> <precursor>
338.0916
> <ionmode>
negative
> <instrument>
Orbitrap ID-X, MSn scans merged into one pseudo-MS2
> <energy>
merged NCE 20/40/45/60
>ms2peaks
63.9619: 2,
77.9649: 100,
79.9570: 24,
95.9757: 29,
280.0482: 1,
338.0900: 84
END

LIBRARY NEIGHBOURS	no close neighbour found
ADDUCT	[M-H]-
FORMULA	C12H21NO8S
FRAGMENTS	95.9757 H2NO3S-, 79.9570 O3S-, 77.9649 NO2S-
DIAGNOSTIC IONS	79.9570 = SO3 radical anion
SMILES	C(OS(N)(=O)=O)C12OCC3OC(C)(C)OC3C1OC(C)(C)O2
NAME	topiramate
